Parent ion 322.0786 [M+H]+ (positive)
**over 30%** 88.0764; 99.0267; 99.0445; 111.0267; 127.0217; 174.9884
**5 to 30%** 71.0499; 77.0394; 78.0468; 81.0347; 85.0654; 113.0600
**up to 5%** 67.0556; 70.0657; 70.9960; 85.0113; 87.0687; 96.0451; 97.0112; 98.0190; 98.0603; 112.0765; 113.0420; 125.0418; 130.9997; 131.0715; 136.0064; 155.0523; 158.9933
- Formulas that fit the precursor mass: C20H13ClFN (-2.3 ppm), C12H19NO5S2 (+2.7 ppm), C15H16ClN3OS (+3.3 ppm), C9H18ClF2N3O3S (-3.8 ppm), C10H10F3N5O4 (+8.8 ppm); 73 CHNOPSFCl formulas within 10 ppm
- Which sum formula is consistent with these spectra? C12H19NO5S2
- Predicted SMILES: COCC(C)(CC(=O)O)NS(=O)(=O)c1sc(C)cc1C
- What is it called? 3-(3,5-dimethylthiophene-2-sulfonamido)-4-methoxy-3-methylbutanoic acid
- Which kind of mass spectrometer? Bruker timsTOF Pro 2
- Energy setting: 40 eV
- CCS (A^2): 165.0
